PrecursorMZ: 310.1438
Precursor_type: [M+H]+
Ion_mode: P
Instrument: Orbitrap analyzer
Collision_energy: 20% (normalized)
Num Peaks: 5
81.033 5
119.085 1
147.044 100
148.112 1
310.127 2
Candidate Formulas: C19H19NO3 (+0.1 ppm), C14H22F3NOS (-2.9 ppm), C14H19F4NO2 (+4.3 ppm), C14H28ClNS2 (+4.4 ppm); 17 CHNOPSFCl formulas within 5 ppm
Formula: C19H19NO3
Fragments: 147.044 C9H7O2+, 81.033 C5H5O+
Rdbe: 11
Smiles: N(Cc1ccc(-c2ccoc2)o1)C(=O)C(CC)c1ccccc1
